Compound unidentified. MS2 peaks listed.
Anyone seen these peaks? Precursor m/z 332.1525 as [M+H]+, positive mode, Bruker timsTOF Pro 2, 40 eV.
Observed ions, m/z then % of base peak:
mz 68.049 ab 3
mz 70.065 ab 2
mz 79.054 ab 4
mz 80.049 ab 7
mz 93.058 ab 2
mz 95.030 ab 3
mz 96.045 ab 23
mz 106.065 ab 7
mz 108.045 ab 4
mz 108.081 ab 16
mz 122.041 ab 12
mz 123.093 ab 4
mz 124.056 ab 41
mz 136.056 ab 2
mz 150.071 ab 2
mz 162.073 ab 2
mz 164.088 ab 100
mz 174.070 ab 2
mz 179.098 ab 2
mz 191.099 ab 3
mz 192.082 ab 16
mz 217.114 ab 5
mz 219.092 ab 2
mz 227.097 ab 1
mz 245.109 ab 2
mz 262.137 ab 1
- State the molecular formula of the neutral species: C16H18FN5O2
- Tentative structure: CC(=O)NCc1cn(C2CCCN(c3cccc(F)c3)C2=O)nn1
